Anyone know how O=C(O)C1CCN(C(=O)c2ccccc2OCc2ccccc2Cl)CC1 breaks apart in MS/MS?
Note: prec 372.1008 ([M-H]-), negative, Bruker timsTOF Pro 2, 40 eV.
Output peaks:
128.071 100 C6H10NO2-
188.108 55 C12H14NO-
243.023 30 C14H8ClO2-
230.083 19 C13H12NO3-
202.085 15 C12H12NO2-
199.032 9 C13H8Cl-
93.033 7 C6H5O-
216.102 7 C13H14NO2-
120.044 7 C7H6NO-
102.034 6 C7H4N-
126.056 6 C6H8NO2-
328.110 5 C19H19ClNO2-
215.018 5
144.044 5 C9H6NO-
77.039 5 C6H5-
CCS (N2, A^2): 198.9
